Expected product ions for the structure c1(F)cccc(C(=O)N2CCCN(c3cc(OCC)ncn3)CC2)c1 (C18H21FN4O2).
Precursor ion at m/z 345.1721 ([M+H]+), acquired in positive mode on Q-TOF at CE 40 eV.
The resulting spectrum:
95.029 12 C6H4F+
123.025 100 C7H4FO+
180.083 4 C10H11FNO+
317.142 7 C16H18FN4O2+
345.172 3 C18H22FN4O2+
